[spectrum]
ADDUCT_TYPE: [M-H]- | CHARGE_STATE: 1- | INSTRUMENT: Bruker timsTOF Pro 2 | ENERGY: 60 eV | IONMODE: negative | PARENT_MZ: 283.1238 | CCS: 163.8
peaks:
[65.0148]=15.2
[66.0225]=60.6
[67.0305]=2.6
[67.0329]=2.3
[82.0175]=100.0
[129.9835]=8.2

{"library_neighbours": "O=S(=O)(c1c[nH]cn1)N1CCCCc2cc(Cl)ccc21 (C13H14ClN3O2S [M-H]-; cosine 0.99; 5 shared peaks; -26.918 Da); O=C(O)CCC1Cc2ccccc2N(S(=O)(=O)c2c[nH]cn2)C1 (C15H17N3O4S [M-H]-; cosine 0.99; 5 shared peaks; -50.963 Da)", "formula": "C12H20N4O2S", "fragments": "129.9835 C3H2N2O2S-; 66.0225 C3H2N2-; 65.0148 C3HN2-", "smiles": "CC1CC(N2CCCC2)CN1S(=O)(=O)c1ncc[nH]1"}
